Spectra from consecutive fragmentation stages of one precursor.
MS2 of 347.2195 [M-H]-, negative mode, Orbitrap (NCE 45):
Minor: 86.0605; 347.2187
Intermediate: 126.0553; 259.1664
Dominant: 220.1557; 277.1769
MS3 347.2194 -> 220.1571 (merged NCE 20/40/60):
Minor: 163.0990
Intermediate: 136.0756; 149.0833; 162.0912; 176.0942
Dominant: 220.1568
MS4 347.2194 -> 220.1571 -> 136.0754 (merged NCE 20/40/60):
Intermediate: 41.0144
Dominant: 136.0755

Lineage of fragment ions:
C17H27N6O2- -(C6H9NO2)-> C11H18N5- -(C5H10N)-> C6H8N4-
Molecular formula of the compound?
C17H28N6O2
Putative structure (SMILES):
CCCC(=O)NCC(=O)Nc1c(C)nc(N2CCN(C)CC2)nc1C
